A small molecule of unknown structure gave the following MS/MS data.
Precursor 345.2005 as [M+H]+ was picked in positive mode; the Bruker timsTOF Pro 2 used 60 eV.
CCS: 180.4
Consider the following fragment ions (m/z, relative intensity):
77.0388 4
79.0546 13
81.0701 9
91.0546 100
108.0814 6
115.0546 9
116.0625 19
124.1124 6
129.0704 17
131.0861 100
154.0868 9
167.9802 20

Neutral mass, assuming [M+H]+: 345.2005 - 1.0073 = 344.1932 Da.
Mass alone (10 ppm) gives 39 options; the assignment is C20H28N2OS, error +2.9 ppm, RDBE 8.
Sub-formulas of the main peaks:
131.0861 C10H11+, loss of C10H18N2OS
129.0704 C10H9+, loss of C10H20N2OS
116.0625 C9H8+, loss of C11H21N2OS
91.0546 C7H7+, loss of C13H22N2OS; benzyl/tropylium
79.0546 C6H7+, loss of C14H22N2OS
Confirmed: O=C(CSC1CCCc2ccccc21)NC1CCN(C2CC2)CC1 (C20H28N2OS).
The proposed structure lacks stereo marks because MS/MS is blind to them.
